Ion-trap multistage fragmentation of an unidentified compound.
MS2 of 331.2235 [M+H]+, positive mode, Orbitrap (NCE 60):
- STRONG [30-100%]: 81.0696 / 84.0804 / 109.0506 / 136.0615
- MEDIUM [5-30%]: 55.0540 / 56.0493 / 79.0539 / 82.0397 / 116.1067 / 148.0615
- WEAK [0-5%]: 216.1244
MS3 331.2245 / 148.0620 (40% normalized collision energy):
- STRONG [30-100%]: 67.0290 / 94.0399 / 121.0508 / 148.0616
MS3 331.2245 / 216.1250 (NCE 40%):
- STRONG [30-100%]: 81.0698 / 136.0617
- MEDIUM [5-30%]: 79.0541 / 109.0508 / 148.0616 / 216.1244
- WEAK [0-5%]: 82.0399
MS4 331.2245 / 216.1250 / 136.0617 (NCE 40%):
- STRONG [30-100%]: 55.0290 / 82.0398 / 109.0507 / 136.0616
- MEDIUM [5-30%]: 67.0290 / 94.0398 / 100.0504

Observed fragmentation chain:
C17H27N6O+, minus C11H21NO gives C6H6N5+
C17H27N6O+, minus C6H13NO gives C11H14N5+, minus C6H8 gives C5H6N5+
Question: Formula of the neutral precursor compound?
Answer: C17H26N6O
Question: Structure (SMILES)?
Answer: COC1CCN(C2(CNc3cncc4ncnn34)CCCC2)CC1
